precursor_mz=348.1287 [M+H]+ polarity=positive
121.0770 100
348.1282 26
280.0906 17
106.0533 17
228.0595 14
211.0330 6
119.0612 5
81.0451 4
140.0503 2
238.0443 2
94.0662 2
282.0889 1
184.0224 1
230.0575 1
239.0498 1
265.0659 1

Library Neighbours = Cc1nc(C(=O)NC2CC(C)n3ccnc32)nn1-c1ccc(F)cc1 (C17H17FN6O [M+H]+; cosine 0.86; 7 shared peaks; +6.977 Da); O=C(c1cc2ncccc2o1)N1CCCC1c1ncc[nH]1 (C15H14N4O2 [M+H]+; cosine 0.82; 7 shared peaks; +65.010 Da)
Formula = C19H17N5S
Precursor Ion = C19H18N5S+
Smiles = c1ccccc1-c1csc2ncnc(N3CCCC3c3ncc[nH]3)c12
Instrument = Bruker timsTOF Pro 2
Collision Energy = stepped 20/40/60 eV
Ccs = 177.6
